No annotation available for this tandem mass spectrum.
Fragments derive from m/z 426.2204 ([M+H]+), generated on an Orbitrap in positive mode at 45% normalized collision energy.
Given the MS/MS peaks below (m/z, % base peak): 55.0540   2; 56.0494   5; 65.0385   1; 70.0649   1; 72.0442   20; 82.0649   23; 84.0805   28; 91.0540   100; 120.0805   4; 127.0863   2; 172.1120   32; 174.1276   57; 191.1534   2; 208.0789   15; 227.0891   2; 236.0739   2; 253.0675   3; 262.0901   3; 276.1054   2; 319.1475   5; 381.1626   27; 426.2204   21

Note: [M+H]+ assumed; M = 426.2204 - 1.0073 = 425.2131 Da.
formula_candidates=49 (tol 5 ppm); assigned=C24H31N3O2S; error=-1.4 ppm; rdbe=11
So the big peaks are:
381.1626 C22H25N2O2S+, loss of dimethylamine or ethylamine (C2H7N)
174.1276 C12H16N+, loss of C12H16N2O2S
172.1120 C12H14N+, loss of C12H18N2O2S
91.0540 C7H7+, loss of C17H25N3O2S; benzyl/tropylium
84.0805 C5H10N+, loss of C19H22N2O2S; tetrahydropyridinium (piperidine type)
Spectrum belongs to N5-(1-BENZYLPIPERIDIN-4-YL)-N2,N2-DIMETHYL-4,5,6,7-TETRAHYDRO-1-BENZOTHIOPHENE-2,5-DICARBOXAMIDE (C24H31N3O2S); structure given as CN(C)C(=O)c1cc2c(s1)CCC(C(=O)NC1CCN(Cc3ccccc3)CC1)C2.
